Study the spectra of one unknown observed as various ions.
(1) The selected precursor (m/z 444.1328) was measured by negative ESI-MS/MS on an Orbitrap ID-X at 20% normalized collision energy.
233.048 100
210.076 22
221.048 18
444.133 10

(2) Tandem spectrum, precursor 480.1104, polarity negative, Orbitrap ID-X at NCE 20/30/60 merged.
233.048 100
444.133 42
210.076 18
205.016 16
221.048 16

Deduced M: 445.1401 from 444.1328 as [M-H]-; 445.1410 from 480.1104 as [M+Cl]-.
Formula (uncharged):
C22H24ClN3O5
Assign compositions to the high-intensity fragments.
from the [M+Cl]- precursor, 444.133 C22H23ClN3O5-, 233.048 C12H10ClN2O-, 221.048 C11H10ClN2O-
Class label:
Piperidines
Name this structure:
7'-CHLORO-1-(3,4,5-TRIMETHOXYBENZOYL)-3',4'-DIHYDRO-1'H-SPIRO[PIPERIDINE-4,2'-QUINAZOLIN]-4'-ONE
Propose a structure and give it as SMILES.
c12cc(Cl)ccc1C(=O)NC1(CCN(C(=O)c3cc(OC)c(OC)c(OC)c3)CC1)N2
